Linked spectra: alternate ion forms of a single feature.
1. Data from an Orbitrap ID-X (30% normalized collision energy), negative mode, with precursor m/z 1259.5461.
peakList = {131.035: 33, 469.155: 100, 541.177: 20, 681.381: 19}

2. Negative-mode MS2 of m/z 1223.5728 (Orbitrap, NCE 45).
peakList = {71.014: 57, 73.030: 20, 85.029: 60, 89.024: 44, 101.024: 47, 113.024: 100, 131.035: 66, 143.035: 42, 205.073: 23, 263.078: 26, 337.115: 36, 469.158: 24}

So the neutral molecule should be 1224.5767 from 1259.5461 as [M+Cl]-; 1224.5801 from 1223.5728 as [M-H]-.
{"formula": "C57H92O28", "fragments": "from the [M-H]- precursor, 131.035 C5H7O4-; 113.024 C5H5O3-; 101.024 C4H5O3-; 85.029 C4H5O2-; 71.014 C3H3O2-", "class": "Lipids and lipid-like molecules > Prenol lipids > Terpene glycosides", "smiles": "CC1OC(OC2C(OC(=O)C34CCC(C)(C)CC3C3=CCC5C6(C)CC(O)C(OC7OC(CO)C(O)C(O)C7O)C(CO)(CO)C6CCC5(C)C3(C)CC4O)OCC(O)C2O)C(O)C(O)C1OC1OCC(O)C(OC2OCC(O)(CO)C2O)C1O", "name": "Platycodin D", "main_genus": "Platycodon"}
